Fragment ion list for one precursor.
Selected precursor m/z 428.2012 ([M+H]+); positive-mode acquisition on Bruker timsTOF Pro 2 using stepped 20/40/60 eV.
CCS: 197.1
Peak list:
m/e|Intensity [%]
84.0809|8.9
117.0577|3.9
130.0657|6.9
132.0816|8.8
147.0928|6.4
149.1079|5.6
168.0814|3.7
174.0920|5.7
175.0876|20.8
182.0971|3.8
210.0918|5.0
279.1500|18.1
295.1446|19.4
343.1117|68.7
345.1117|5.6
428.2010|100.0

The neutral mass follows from [M+H]+ as 428.2012 - 1.0073 = 427.1939 Da.
Formula: C23H29N3O3S, +2.2 ppm, RDBE 11 (one of 120 candidates at 10 ppm).
So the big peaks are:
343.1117 C18H19N2O3S+, loss of piperidine (C5H11N)
279.1500 C18H19N2O+, loss of C5H11NO2S
175.0876 C10H11N2O+, loss of C13H19NO2S
174.0920 C11H12NO+, loss of C12H18N2O2S
149.1079 C9H13N2+, loss of C14H17NO3S
147.0928 C9H11N2+, loss of C14H19NO3S
132.0816 C9H10N+, loss of C14H20N2O3S
130.0657 C9H8N+, loss of C14H22N2O3S
84.0809 C5H10N+, loss of C18H20N2O3S; tetrahydropyridinium (piperidine type)
The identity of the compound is O=C(CCc1ccc(S(=O)(=O)N2CCCCC2)cc1)N1CCCC1c1cccnc1, formula C23H29N3O3S.
